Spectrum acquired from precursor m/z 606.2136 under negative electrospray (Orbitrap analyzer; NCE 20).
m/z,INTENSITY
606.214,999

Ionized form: [M-H]-. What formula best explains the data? C32H32F3N5O2S.
